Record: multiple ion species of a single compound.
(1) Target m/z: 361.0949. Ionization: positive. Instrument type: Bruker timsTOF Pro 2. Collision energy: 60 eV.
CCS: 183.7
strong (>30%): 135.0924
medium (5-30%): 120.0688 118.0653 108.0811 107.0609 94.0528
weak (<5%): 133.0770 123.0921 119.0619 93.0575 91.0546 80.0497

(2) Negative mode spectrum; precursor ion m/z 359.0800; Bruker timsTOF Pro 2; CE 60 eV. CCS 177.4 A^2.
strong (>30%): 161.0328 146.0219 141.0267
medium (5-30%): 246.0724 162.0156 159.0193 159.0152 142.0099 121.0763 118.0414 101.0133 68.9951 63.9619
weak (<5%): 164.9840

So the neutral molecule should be 360.0876 from 361.0949 as [M+H]+, 360.0873 from 359.0800 as [M-H]-.
Formula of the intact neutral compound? C14H15F3N4O2S. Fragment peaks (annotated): from the [M-H]- precursor, 146.0219 C6H3F3N-; 121.0763 C7H9N2-; 68.9951 CF3-; 63.9619 O2S-. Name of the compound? N-({5H,6H,7H,8H-imidazo[1,2-a]pyridin-2-yl}methyl)-6-(trifluoromethyl)pyridine-3-sulfonamide. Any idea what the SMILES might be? O=S(=O)(NCc1cn2c(n1)CCCC2)c1ccc(C(F)(F)F)nc1.
